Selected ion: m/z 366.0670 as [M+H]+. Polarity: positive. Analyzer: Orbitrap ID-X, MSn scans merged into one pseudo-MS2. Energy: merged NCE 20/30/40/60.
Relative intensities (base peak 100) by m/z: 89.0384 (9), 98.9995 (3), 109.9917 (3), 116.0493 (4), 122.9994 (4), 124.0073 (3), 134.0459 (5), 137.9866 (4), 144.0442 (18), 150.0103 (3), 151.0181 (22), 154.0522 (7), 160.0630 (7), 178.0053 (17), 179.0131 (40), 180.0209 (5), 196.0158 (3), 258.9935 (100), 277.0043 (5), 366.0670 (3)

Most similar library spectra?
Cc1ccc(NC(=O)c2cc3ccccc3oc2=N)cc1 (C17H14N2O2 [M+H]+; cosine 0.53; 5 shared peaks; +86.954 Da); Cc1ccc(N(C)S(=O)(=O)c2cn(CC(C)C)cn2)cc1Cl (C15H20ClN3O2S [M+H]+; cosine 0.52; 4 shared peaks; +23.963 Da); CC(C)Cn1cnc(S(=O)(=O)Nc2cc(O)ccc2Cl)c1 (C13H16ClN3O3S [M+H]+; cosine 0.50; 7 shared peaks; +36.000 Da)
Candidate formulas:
C16H16ClN3O3S (-1.0 ppm), C10H15ClF3N3O6 (-1.2 ppm), C9H7F4N9O3 (-2.9 ppm), C18H17Cl2NO3 (+3.2 ppm); 64 CHNOPSFCl formulas within 5 ppm
Formula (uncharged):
C16H16ClN3O3S
Any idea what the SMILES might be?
Cc1ccccc1N1C(=O)c2cc(S(N)(=O)=O)c(Cl)cc2NC1C
Compound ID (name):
BIDD:GT0410
